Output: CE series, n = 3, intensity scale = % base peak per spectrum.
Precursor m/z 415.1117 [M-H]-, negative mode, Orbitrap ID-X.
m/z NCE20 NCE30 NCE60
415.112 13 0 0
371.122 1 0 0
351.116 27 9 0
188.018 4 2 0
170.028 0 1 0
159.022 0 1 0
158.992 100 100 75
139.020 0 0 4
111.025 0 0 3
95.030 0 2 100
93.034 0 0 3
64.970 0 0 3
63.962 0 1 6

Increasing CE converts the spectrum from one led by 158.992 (C6H4FO2S-) to one led by 95.030 (C6H4F-).
What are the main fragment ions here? 158.992 C6H4FO2S-, 95.030 C6H4F-
Suggest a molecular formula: C21H21FN2O4S
Structural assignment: CN(C1CCc2c(CC(=O)O)c3ccccc3n2C1)S(=O)(=O)c1ccc(F)cc1
